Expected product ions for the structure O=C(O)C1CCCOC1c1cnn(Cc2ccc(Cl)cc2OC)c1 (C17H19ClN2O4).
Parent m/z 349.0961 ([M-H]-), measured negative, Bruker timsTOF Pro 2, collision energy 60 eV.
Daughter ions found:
- LARGE (over 30%): 119.0615 [C7H7N2-]
- MEDIUM (5 to 30%): 95.0255 [C4H3N2O-] 117.0461 [C7H5N2-] 133.0765 [C8H9N2-] 135.0925 [C8H11N2-]
- SMALL (up to 5%): 104.0374 177.0675 [C9H9N2O2-] 230.0225
Collision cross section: 181.8
